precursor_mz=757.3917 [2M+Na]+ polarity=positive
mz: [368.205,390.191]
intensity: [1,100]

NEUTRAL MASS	367.2008
FORMULA	C20H25N5O2
FRAGMENTS	390.191 C20H25N5NaO2+
INSTRUMENT	Bruker timsTOF Pro 2
COLLISION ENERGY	20 eV
CCS	260.2
